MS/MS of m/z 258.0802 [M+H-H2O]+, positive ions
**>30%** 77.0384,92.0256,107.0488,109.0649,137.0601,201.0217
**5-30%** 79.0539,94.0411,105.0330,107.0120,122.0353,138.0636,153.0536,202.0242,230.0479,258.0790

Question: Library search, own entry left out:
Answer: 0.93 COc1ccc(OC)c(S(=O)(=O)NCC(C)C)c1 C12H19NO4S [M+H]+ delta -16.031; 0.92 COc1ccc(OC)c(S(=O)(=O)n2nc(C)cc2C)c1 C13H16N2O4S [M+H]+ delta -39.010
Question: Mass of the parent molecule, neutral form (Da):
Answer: 275.0827
Question: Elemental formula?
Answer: C11H17NO5S
Question: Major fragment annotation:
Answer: 201.0217 C8H9O4S+; 137.0601 C8H9O2+; 109.0649 C7H9O+; 92.0256 C6H4O+; 77.0384 C6H5+
Question: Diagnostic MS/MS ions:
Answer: 77.0384 = phenyl
Question: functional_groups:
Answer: alcohol, methoxy, sulfonamide, benzene ring
Question: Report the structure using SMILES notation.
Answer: C(CCO)NS(=O)(=O)c1cc(OC)ccc1OC
Question: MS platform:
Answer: Bruker timsTOF Pro 2
Question: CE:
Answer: 20/40/60 eV combined
Question: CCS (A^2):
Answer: 148.6
